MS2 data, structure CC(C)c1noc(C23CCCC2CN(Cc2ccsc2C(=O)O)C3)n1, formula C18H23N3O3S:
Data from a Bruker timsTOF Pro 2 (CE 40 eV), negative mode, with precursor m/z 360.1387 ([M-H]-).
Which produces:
137.071 / 999; 123.015 / 889; 219.095 / 870; 274.102 / 864; 191.119 / 737; 176.083 / 704; 135.056 / 502; 148.065 / 374
CCS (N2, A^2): 216.7
